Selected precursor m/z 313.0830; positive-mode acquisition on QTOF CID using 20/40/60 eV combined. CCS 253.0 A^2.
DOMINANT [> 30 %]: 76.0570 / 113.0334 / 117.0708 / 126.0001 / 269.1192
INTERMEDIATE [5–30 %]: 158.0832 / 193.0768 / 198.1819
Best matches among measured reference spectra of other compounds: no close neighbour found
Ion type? [M+H]+
Elemental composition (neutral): C11H15F3N2O3S
Elucidated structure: n1csc(C(=O)N(CCOC)CC(F)(F)F)c1COC
Proper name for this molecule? N-(2-methoxyethyl)-4-(methoxymethyl)-N-(2,2,2-trifluoroethyl)-1,3-thiazole-5-carboxamide
